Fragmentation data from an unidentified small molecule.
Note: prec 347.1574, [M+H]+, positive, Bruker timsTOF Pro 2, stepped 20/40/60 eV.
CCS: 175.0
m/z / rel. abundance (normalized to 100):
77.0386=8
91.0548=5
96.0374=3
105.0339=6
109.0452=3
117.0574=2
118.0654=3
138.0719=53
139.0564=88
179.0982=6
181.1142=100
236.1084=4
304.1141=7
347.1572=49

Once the [M+H]+ adduct is accounted for, M = 347.1574 - 1.0073 = 346.1501 Da.
65 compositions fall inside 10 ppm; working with C19H20F2N2O2 (+2.4 ppm; RDBE 10).
Fragments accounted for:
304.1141 C17H16F2NO2+, loss of C2H5N
236.1084 C13H15FNO2+, loss of C6H6FN
179.0982 C10H12FN2+, loss of C9H9FO2
138.0719 C8H9FN+, loss of C11H12FNO2
105.0339 C7H5O+, loss of C12H16F2N2O
96.0374 C6H5F+, loss of C13H16FN2O2
77.0386 C6H5+, loss of C13H16F2N2O2; phenyl
Annotation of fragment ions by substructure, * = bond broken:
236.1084 *CCN(CC*)C(=O)Cc1ccc(OC)c(F)c1
179.0982 *N1CCN(c2ccccc2F)CC1
105.0339 *c1ccc(OC)c(*)c1
96.0374 *c1ccccc1F
The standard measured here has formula C19H20F2N2O2 and structure C(=O)(Cc1ccc(OC)c(F)c1)N1CCN(c2ccccc2F)CC1.
